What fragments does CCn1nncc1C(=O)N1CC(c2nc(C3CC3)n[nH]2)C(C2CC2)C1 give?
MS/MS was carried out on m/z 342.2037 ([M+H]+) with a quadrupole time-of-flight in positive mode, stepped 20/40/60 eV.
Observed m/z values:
(110.0720,10)[C5H8N3+] (136.0875,13)[C7H10N3+] (160.0878,10)[C9H10N3+] (188.1182,19)[C11H14N3+] (190.1345,24)[C11H16N3+] (202.1350,13)[C12H16N3+] (217.1452,10)[C12H17N4+] (219.1611,51)[C12H19N4+] (231.1614,9) (245.1405,17)[C13H17N4O+] (314.1980,87) (342.2043,100)[C17H24N7O+]
Collision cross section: 184.2
